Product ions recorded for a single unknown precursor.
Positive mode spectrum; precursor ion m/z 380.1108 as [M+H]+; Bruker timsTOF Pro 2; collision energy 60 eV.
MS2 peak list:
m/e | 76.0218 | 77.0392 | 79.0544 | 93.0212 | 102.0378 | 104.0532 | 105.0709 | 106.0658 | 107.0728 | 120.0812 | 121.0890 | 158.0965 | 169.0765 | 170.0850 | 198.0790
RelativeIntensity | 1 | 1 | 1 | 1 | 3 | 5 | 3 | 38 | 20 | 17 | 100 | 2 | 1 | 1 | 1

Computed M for [M+H]+: 380.1108 - 1.0073 = 379.1035
Candidate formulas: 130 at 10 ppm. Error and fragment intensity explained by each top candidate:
C17H19ClFN5S +0.4 ppm, 100%
C12H16F3N7O2S -0.8 ppm, 100%
C15H26NO4PS2 -1.5 ppm, 100%
C15H15F2N7OS +2.2 ppm, 100%
C17H21N3O3S2 +2.9 ppm, 100%
Fragment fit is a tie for C17H21N3O3S2 and C17H19ClFN5S. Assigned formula C17H21N3O3S2 (+2.9 ppm, RDBE 9).
Going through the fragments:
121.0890 C8H11N+, loss of C9H11N2O3S2
120.0812 C8H10N+, loss of C9H12N2O3S2
107.0728 C7H9N+, loss of C10H13N2O3S2
106.0658 C7H8N+, loss of C10H14N2O3S2
104.0532 C4H10NS+, loss of C13H12N2O3S
Substructure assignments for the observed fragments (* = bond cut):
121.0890 *Nc1ccc(C)c(C)c1
120.0812 *Nc1ccc(C)c(C)c1
104.0532 *N1CCSCC1
The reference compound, Cc1ccc(NC(=O)c2cc(S(=O)(=O)N3CCSCC3)c[nH]2)cc1C, has the formula C17H21N3O3S2.
